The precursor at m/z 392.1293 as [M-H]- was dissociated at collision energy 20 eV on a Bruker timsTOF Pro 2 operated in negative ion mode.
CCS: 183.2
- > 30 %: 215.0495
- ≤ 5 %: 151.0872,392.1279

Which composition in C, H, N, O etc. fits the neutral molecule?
C18H23N3O5S
Precursor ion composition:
C18H22N3O5S-
MS2 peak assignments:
215.0495 C8H11N2O3S-
SMILES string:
CC(C)(C(=O)O)c1ccc(NS(=O)(=O)c2cnn(C3CCOCC3)c2)cc1
